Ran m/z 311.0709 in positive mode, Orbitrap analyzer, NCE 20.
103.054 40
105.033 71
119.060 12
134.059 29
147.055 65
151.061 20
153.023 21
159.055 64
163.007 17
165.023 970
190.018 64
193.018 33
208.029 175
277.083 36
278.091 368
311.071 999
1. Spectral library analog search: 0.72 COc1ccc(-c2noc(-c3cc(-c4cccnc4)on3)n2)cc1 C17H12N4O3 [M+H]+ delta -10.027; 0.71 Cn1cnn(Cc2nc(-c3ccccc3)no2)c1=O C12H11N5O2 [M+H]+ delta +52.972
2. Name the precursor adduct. [M+H]+
3. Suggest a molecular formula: C14H10N6OS
4. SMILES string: c1ccc(-c2nnc(CSc3ncnc4nc[nH]c34)o2)cc1
